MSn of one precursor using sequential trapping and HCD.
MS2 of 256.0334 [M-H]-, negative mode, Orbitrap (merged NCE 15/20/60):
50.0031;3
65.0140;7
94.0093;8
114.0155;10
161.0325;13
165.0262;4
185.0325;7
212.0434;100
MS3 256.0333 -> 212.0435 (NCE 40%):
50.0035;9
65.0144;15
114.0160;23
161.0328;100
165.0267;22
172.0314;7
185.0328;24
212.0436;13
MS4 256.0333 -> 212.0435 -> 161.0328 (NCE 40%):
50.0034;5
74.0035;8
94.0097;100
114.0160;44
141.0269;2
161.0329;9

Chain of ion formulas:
C10H5F3N3O2- -(CO2)-> C9H5F3N3- -(C3HN)-> C6H4F3N2-
Q: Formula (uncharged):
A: C10H6F3N3O2
Q: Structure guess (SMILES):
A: O=C(O)c1ccn(-c2ccc(C(F)(F)F)cn2)n1
